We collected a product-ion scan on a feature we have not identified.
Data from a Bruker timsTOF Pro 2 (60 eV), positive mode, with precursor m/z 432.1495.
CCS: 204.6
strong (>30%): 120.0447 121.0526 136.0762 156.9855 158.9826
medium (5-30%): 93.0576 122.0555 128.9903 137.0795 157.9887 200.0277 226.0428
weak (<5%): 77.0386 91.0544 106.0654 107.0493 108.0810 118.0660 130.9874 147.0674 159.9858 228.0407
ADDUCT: [M+H]+
NEUTRAL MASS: 431.1412
DIAGNOSTIC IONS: 77.0386 = phenyl
FORMULA: C22H23ClFN3O3
SMILES: COc1ccccc1N1CCC(N2CCN(C(=O)c3c(F)cccc3Cl)CC2)C1=O
